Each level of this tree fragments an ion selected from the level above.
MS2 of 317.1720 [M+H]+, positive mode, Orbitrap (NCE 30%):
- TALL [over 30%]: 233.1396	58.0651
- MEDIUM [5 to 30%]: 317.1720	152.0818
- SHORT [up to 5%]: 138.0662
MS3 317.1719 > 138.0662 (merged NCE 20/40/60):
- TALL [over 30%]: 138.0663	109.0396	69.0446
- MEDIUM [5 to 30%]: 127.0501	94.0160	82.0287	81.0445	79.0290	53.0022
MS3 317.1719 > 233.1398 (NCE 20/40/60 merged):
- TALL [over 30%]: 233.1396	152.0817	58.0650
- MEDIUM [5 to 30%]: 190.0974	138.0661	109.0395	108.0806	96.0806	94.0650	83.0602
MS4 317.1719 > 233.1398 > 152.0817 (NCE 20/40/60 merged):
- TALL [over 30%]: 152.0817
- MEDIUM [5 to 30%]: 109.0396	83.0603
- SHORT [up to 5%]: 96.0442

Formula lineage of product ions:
C15H21N6O2+ -(C9H13N3O)-> C6H8N3O+
C15H21N6O2+ -(C3H4N2O)-> C12H17N4O+ -(C5H7N)-> C7H10N3O+
Question: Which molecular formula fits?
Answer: C15H20N6O2
Question: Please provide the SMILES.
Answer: COc1ccnc(N2CC3CN(Cc4nc(C)no4)CC3C2)n1
